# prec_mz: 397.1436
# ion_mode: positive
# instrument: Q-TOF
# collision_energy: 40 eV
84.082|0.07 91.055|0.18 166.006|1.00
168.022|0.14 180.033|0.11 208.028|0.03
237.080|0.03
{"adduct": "[M+H]+", "formula": "C21H21ClN4O2", "groups": "amide; aniline nitrogen; benzene ring; pyrrolidine; aryl chloride", "smiles": "O=C(c1ccc(Cl)cc1NCc1noc(Cc2ccccc2)n1)N1CCCC1"}
